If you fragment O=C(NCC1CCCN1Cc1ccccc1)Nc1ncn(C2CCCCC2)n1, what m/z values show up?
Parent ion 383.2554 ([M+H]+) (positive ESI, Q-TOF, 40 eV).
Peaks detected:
Peak	M/Z	rel. int.	Annotation
1	85.0510	12	C2H5N4+
2	91.0545	39	C7H7+
3	111.0304	100	C3H3N4O+
4	120.0812	5	C8H10N+
5	167.1297	9	C8H15N4+
6	174.1283	82	C12H16N+
7	191.1548	20	C12H19N2+
8	193.1090	32	C9H13N4O+
9	217.1343	12	C13H17N2O+
10	383.2554	5	C21H31N6O+
Ion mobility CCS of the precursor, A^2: 202.5
